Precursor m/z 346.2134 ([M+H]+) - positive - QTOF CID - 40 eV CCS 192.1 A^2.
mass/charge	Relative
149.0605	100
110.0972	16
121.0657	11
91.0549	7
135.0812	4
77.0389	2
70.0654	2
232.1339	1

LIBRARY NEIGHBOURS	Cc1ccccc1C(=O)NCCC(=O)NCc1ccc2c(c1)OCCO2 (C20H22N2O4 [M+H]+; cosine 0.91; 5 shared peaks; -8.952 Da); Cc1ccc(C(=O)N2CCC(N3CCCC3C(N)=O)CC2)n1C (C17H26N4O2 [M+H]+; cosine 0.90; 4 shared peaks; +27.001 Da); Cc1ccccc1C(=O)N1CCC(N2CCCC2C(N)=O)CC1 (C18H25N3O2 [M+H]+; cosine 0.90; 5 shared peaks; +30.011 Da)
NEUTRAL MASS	345.2052
FORMULA	C19H27N3O3
PRECURSOR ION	C19H28N3O3+
SMILES	COc1cc(C(=O)N2CCC(N3CCCC3C(N)=O)CC2)ccc1C
